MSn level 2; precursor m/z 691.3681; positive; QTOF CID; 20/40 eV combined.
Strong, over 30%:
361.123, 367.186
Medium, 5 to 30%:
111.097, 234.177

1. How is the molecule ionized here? [2M+H]+
2. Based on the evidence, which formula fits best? C17H23N5O3
